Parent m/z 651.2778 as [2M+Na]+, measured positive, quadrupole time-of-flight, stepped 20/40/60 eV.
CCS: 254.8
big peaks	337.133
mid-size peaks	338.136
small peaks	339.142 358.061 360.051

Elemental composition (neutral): C18H19FN2O2
